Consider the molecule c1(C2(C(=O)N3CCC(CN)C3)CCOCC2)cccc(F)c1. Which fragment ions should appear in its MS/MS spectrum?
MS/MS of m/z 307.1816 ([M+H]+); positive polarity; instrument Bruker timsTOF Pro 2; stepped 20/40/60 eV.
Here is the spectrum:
mass/charge, Rel. Int., annotation
109.0453, 59, C7H6F+
123.0611, 12, C8H8F+
135.0609, 18, C9H8F+
146.0533, 14, C10H7F+
149.0768, 41, C10H10F+
161.0767, 19, C11H10F+
179.0871, 61, C11H12FO+
307.1826, 100, C17H24FN2O2+
